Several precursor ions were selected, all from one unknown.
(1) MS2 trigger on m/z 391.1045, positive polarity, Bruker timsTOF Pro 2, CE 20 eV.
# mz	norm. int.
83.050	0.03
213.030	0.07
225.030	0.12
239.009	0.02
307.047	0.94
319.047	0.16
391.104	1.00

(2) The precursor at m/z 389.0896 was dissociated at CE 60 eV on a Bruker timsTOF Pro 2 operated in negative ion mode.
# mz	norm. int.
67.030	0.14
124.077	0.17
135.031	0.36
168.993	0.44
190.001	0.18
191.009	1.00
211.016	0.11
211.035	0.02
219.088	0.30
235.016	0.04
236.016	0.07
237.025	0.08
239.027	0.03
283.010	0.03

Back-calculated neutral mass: 390.0972 from 391.1045 as [M+H]+, 390.0969 from 389.0896 as [M-H]-.
Q: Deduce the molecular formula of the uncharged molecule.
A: C18H16F2N4O2S
Q: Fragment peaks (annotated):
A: from the [M+H]+ precursor, 319.047 C14H9F2N4OS+, 307.047 C13H9F2N4OS+, 213.030 C9H7F2N2S+
Q: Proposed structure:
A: O=C(Nc1nc(-c2c(F)cccc2F)cs1)c1ccn(C2CCOCC2)n1
